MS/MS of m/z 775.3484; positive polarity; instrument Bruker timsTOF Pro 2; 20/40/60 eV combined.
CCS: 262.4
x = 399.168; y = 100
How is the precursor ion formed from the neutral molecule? [2M+Na]+
Elemental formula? C23H24N2O3
Any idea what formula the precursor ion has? C46H48N4NaO6+
Identify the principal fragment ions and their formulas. 399.168 C23H24N2NaO3+
Equivalents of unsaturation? 13
